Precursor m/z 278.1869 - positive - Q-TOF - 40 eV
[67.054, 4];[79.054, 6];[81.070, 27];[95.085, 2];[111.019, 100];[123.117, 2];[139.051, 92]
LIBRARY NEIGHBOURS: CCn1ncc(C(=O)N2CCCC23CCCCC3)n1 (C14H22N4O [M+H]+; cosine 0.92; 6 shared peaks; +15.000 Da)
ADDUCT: [M+H]+
NEUTRAL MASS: 277.1790
FORMULA: C15H23N3O2
FRAGMENTS: 139.051 C6H7N2O2+; 111.019 C4H3N2O2+; 81.070 C6H9+; 79.054 C6H7+; 67.054 C5H7+
SMILES: CCOc1cc(C(=O)N2CCCC23CCCCC3)n[nH]1
